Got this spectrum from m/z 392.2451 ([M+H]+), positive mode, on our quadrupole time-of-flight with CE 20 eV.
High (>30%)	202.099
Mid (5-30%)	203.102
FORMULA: C23H29N5O
FRAGMENTS: 202.099 C11H12N3O+
SMILES: c1cncc(Oc2c(CN3CCN(c4cccc(C)c4C)CC3)c(C)nn2C)c1
